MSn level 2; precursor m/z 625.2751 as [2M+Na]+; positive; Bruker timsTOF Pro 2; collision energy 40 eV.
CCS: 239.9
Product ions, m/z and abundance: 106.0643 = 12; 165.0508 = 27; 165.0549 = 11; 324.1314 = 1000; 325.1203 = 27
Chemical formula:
C16H19N3O3
Identify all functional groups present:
carboxylic acid; amide; benzene ring; pyrazole
2D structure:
CC(C)(CC(=O)O)CC(=O)Nc1cnn(-c2ccccc2)c1
